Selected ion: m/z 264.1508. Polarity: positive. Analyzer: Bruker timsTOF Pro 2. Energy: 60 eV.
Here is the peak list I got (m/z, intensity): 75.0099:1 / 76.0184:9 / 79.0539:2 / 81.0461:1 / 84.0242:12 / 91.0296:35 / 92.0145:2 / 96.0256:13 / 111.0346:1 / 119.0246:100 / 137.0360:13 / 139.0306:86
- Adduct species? [M+H]+
- MONOISOTOPIC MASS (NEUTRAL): 263.1434
- m/z 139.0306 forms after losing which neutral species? C8H15N
- Which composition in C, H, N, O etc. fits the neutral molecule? C14H18FN3O
- Rings/DBs: 7
- Which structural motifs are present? urea, pyridine, aryl fluoride
- Enter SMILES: O=C(Nc1ccc(F)nc1)N1CC2(CCCCC2)C1
